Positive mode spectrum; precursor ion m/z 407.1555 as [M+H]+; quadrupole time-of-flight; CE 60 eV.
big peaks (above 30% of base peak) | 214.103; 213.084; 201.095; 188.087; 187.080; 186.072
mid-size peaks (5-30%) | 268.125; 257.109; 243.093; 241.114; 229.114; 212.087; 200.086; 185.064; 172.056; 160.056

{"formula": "C19H23FN4O3S", "smiles": "CNS(=O)(=O)NC1CCN(C(=O)c2cc(C3CC3)nc3ccc(F)cc23)CC1", "name": "{[1-(2-cyclopropyl-6-fluoroquinoline-4-carbonyl)piperidin-4-yl]sulfamoyl}(methyl)amine"}
